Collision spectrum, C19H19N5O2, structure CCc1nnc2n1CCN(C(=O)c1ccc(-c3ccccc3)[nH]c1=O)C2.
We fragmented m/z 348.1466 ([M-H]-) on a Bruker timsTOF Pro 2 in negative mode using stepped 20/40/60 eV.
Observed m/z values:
mz_values = [151.0991,170.0613,239.0827,348.1458]
intensity_values = [5,69,100,61]
annotation = ["C7H11N4-","C11H8NO-","C14H11N2O2-","C19H18N5O2-"]
CCS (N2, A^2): 191.9
